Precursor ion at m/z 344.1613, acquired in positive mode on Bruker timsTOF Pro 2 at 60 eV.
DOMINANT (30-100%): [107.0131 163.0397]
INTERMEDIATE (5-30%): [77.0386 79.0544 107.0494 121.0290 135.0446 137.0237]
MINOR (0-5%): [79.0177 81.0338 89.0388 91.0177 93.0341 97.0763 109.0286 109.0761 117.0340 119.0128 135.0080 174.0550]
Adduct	[M+H]+
Formula	C18H21N3O4
Smiles	Cc1nn(C)cc1C1OCCC1NC(=O)c1cccc2c1OCCO2
